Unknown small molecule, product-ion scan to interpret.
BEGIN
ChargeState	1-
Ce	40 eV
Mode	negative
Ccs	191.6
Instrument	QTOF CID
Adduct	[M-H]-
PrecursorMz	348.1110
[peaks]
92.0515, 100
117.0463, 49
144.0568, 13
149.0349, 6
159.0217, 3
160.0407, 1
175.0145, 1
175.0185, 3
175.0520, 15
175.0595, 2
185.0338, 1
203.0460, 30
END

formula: C18H15N5O3
smiles: CC1Oc2ccc(NC(=O)c3cnn(-c4ccccc4)n3)cc2NC1=O
name: N-(2-methyl-3-oxo-3,4-dihydro-2H-1,4-benzoxazin-6-yl)-2-phenyl-2H-1,2,3-triazole-4-carboxamide
